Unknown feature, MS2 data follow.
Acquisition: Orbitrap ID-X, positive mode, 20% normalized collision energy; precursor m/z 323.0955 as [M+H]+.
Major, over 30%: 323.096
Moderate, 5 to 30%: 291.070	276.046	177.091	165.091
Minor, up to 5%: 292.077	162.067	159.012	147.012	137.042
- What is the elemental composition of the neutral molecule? C16H16ClFN2O2
- SMILES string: COc1cc2c(cc1OC)CN(c1ncc(Cl)cc1F)CC2
